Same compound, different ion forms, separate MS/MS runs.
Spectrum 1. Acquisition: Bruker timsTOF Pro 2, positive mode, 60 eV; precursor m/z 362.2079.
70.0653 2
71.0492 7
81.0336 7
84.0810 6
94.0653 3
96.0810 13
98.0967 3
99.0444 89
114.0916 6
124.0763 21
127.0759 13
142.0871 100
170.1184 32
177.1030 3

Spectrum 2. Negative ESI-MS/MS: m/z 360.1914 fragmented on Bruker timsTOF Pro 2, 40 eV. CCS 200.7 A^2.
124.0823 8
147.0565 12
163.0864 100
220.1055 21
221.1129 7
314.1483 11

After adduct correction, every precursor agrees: 361.2006 from 362.2079 as [M+H]+; 361.1987 from 360.1914 as [M-H]-.
Formula	C19H27N3O4
Fragments	from the [M-H]- precursor, 314.1483 C17H20N3O3-; 163.0864 C9H11N2O-; 147.0565 C8H7N2O-
Smiles	CCOC(=O)C1CCCN(CC(=O)Nc2ccc(C(=O)N(C)C)cc2)C1
